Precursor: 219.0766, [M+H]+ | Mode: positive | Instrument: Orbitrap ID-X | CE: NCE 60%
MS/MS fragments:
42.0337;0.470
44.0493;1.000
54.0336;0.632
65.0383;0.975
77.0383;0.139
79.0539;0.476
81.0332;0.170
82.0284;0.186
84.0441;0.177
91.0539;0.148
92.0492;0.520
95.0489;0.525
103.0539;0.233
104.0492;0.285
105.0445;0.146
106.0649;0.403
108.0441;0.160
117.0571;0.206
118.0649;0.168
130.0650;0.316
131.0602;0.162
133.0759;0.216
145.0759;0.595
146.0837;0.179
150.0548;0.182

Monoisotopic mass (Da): 218.0691. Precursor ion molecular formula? C11H11N2O3+. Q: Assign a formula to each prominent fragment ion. 145.0759 C9H9N2+, 95.0489 C6H7O+, 92.0492 C6H6N+, 54.0336 C3H4N+, 44.0493 C2H6N+. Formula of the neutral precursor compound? C11H10N2O3. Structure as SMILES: c1(C(=O)O)ccc(N2N=C(C)CC2=O)cc1. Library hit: 4-(3-Methyl-5-oxo-4,5-dihydro-1H-pyrazol-1-yl)benzoic acid.
